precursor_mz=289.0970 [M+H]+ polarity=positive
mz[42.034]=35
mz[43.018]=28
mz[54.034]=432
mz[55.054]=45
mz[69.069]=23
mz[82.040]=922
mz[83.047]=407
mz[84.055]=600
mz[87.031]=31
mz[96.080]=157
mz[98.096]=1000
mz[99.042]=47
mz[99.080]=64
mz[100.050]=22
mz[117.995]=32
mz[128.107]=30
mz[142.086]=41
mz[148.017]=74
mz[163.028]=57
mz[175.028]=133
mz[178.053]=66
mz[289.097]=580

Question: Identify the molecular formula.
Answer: C10H16N4O4S
Question: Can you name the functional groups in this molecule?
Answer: carboxylic acid; sulfonamide; pyrrolidine
Question: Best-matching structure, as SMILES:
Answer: CC1(C)CCN(S(=O)(=O)c2cnnn2C)C1C(=O)O
Question: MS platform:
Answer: Orbitrap ID-X
Question: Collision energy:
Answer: 45% (normalized)
